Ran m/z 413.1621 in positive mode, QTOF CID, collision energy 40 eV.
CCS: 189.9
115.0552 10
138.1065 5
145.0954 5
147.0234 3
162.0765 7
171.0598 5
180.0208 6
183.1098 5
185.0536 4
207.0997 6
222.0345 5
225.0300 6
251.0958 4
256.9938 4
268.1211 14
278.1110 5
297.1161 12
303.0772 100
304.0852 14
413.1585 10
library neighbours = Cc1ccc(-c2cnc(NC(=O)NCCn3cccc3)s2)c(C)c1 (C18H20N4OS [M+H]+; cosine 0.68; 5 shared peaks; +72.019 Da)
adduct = [M+Na]+
candidate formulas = C19H26N4O3S (+0.8 ppm), C17H28F2N4S2 (+1.4 ppm), C19H24ClFN6 (-1.6 ppm), C15H30Cl2F2N4O (-9.2 ppm); 106 CHNOPSFCl formulas within 10 ppm
formula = C19H26N4O3S
groups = amide; sulfonamide; benzene ring; piperazine; pyrazole
name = 1-[4-(benzenesulfonyl)piperazin-1-yl]-3-(3,4,5-trimethyl-1H-pyrazol-1-yl)propan-1-one
smiles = C(=O)(CCn1nc(C)c(C)c1C)N1CCN(S(=O)(=O)c2ccccc2)CC1
